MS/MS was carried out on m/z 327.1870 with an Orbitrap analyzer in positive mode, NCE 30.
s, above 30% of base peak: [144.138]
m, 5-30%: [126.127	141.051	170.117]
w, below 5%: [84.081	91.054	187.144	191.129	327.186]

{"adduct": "[M+H]+", "formula": "C17H24F2N2O2", "smiles": "C(C)(NC(=O)N1CCC(CC)(CO)CC1)c1ccc(F)cc1F"}
